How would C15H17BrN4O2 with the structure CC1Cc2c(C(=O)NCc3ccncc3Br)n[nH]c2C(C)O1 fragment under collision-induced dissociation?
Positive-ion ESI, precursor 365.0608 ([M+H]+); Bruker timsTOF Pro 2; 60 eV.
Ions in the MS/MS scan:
peakList <- data.frame(mz_array = c(77.0393, 79.0422, 80.0498, 105.0456, 106.0533, 107.0608, 108.0453, 135.0559, 157.9606, 170.9685, 174.0672, 179.0821, 184.9713, 185.9795),
  intensity_array = c(25, 201, 421, 182, 85, 999, 60, 401, 117, 24, 65, 86, 30, 295))
